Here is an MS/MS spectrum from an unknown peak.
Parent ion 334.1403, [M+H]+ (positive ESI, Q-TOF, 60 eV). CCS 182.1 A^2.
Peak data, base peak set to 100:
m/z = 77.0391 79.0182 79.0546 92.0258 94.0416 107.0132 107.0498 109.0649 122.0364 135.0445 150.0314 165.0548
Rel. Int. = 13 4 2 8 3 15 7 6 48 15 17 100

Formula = C16H19N3O5
Smiles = COc1ccc(C(=O)Nc2cnn(C(C)(C)C(=O)O)c2)c(OC)c1
Name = 2-[4-(2,4-dimethoxybenzamido)-1H-pyrazol-1-yl]-2-methylpropanoic acid
